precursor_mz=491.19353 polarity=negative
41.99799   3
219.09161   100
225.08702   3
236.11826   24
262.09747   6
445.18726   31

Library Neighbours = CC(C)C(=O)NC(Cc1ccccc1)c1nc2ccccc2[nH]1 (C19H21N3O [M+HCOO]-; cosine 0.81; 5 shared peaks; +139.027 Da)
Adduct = [M+HCOO]-
Formula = C25H26N4O4
Fragments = 445.18726 C25H25N4O4-; 262.09747 C16H12N3O-; 236.11826 C15H14N3-
Neutral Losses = CH2O2 (formic acid from the adduct) to 445.18726
Groups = methoxy, urea, benzene ring, pyridine, indole
Name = 1-[2-(1H-INDOL-3-YL)-2-(PYRIDIN-3-YL)ETHYL]-3-(3,4,5-TRIMETHOXYPHENYL)UREA
Smiles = COc1cc(NC(=O)NCC(c2cccnc2)c2c[nH]c3ccccc23)cc(OC)c1OC
Instrument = Orbitrap ID-X
Collision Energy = NCE 20%
